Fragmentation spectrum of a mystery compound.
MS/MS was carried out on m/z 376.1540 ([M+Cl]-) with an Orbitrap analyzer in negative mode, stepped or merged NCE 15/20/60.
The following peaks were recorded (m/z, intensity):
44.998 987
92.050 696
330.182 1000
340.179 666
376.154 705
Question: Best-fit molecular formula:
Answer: C18H23N5O2
Question: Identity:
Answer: N3-methyl-N3-(1-methyl-1H-pyrazol-4-yl)-N1-phenylpiperidine-1,3-dicarboxamide
Question: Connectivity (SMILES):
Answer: CN(C(=O)C1CCCN(C(=O)Nc2ccccc2)C1)c1cnn(C)c1
